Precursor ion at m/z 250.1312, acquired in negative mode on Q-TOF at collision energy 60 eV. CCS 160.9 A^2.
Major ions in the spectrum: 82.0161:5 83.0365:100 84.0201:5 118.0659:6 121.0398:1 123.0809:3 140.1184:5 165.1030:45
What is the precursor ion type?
[M-H]-
Predicted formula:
C11H17N5O2
Structure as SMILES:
NC(=O)c1n[nH]nc1NC(=O)CCC1CCCC1
Which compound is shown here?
4-(3-cyclopentylpropanamido)-1H-1,2,3-triazole-5-carboxamide
